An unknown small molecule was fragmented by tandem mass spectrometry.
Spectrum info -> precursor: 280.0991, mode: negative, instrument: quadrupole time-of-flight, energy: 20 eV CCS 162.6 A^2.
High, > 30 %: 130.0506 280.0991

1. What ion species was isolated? [M-H]-
2. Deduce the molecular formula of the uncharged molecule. C14H16FNO4
3. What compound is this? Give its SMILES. C1(C(=O)O)CN(C(=O)CCc2ccccc2F)CCO1
